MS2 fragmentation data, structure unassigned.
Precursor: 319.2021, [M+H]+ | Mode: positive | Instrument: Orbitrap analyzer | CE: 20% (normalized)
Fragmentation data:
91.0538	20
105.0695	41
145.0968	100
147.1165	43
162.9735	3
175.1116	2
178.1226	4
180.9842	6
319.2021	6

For [M+H]+ the neutral molecule weighs 319.2021 - 1.0073 = 318.1948.
At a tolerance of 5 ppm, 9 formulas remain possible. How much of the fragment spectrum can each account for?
C11H26N8OS -0.6 ppm, 50%
C18H26N2O3 +1.5 ppm, 96%
C16H28F2N2S +2.2 ppm, 48%
C12H27N6O2P +4.8 ppm, 95%
Fragment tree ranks C18H26N2O3 first (+1.5 ppm, RDBE 7).
Peak-by-peak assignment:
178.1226 C11H16NO+, loss of C7H11NO2
147.1165 C11H15+, loss of C7H12N2O3
145.0968 C6H13N2O2+, loss of C12H14O
105.0695 C8H9+, loss of C10H18N2O3
91.0538 C7H7+, loss of C11H20N2O3; benzyl/tropylium
Give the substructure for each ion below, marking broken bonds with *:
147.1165 *C(Cc1ccccc1)C(C)C
145.0968 *N1CCOC(C(=O)NC)C1
105.0695 *C(*)Cc1ccccc1
91.0538 *Cc1ccccc1
Taken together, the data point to C(Cc1ccccc1)(C(=O)N1CCOC(C(=O)NC)C1)C(C)C (C18H26N2O3).
